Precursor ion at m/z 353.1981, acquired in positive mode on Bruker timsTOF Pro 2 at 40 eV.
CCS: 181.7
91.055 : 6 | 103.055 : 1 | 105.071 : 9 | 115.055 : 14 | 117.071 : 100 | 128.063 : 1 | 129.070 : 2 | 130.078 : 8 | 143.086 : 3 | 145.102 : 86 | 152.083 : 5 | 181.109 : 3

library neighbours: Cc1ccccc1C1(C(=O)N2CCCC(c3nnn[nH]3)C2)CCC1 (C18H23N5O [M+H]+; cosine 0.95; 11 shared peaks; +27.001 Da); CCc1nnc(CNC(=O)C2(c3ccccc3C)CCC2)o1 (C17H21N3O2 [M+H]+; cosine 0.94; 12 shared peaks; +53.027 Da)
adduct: [M+H]+
formula: C20H24N4O2
smiles: C1CC(c2cc(O)nc(N)n2)CN1C(=O)C1(c2ccccc2C)CCC1
